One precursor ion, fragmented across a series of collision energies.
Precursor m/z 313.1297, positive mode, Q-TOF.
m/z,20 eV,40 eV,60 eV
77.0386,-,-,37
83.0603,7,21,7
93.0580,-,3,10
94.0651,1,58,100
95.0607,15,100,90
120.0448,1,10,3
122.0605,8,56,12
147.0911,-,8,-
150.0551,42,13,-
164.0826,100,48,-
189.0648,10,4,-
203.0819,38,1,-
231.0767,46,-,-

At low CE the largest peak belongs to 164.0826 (C8H10N3O+); by high CE, 94.0651 (C6H8N+) is largest.
Which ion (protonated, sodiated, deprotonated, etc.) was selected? [M+H]+
Major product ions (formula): 231.0767 C12H11N2O3+, 203.0819 C11H11N2O2+, 164.0826 C8H10N3O+, 150.0551 C8H8NO2+, 122.0605 C7H8NO+, 95.0607 C5H7N2+, 94.0651 C6H8N+, 93.0580 C6H7N+
Which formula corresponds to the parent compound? C16H16N4O3
Candidate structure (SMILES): Cc1cnn(Cc2cc(C(=O)Nc3c(C)cccc3O)no2)c1
